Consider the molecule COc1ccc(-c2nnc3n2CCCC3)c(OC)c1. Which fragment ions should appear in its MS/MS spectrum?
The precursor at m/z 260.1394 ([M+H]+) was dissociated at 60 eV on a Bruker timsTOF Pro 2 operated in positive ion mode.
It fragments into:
strong (>30%): 150.055 202.098 244.109
medium (5-30%): 77.039 78.034 91.042 95.061 96.068 104.050 106.029 149.047 160.051 161.061 172.088 175.071 201.090 205.084 218.092 229.085
